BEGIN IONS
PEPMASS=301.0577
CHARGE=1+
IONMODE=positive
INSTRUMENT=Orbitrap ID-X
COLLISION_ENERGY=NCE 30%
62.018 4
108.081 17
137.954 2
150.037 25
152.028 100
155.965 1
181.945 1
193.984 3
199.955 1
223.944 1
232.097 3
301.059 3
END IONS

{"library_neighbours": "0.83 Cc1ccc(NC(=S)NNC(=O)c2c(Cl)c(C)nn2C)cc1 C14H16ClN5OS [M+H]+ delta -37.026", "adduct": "[M+H]+", "formula": "C14H12N4S2", "fragments": "193.984 C7H4N3S2+, 152.028 C6H6N3S+, 150.037 C8H8NS+, 108.081 C7H10N+", "groups": "aniline nitrogen; benzene ring", "smiles": "S=C(Nc1ccc(C)cc1)Nc1ccc2nsnc2c1"}
